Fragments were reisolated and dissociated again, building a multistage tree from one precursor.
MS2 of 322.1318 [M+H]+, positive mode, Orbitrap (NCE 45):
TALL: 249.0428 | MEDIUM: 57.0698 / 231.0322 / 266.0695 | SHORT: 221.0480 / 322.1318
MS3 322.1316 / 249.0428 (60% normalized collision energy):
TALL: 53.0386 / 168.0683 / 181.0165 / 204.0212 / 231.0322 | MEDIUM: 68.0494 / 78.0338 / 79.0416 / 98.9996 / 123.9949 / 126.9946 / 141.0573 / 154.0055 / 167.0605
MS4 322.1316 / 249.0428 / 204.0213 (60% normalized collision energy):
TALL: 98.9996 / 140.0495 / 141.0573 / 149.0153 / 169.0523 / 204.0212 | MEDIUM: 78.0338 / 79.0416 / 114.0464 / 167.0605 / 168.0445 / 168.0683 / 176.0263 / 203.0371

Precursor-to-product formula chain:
C16H21ClN3O2+, minus C4H11N gives C12H10ClN2O2+, minus CH3NO gives C11H7ClNO+
Empirical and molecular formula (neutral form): C16H20ClN3O2. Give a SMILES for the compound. CC(C)(C)NC(=O)C1CCN(c2nc3ccc(Cl)cc3o2)C1.
